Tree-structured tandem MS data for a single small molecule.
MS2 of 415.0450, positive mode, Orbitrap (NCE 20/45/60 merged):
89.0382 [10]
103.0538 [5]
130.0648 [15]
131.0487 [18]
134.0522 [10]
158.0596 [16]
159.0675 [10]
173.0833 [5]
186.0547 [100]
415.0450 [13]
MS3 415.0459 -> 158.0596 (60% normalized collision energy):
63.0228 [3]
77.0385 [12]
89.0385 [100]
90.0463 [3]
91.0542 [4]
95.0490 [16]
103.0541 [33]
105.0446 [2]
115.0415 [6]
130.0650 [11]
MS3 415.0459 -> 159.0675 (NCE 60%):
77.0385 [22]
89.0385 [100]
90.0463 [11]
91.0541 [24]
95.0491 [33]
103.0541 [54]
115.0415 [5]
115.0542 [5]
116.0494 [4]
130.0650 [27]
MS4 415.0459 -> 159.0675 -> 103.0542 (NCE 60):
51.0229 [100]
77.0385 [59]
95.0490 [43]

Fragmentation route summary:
C20H17BrFN2O2+ -(C10H9BrFNO)-> C10H8NO+
C20H17BrFN2O2+ -(C10H8BrFNO)-> C10H9NO+ -(C2H2NO)-> C8H7+
Precursor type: [M+H]+. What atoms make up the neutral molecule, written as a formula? C20H16BrFN2O2. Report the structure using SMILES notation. Cn1cc(C(=O)NC2CC2c2ccc(Br)c(F)c2)c2ccccc2c1=O.
